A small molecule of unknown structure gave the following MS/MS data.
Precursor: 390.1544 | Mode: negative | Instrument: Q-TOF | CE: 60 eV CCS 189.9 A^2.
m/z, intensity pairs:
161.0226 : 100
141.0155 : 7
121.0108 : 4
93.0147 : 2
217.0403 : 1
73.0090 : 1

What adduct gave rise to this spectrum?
[M+HCOO]-
What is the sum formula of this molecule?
C17H22F3NO3
Structural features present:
amide; benzene ring; trifluoromethyl
2D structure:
CCC(CNC(=O)C1CCOCC1)Oc1ccccc1C(F)(F)F
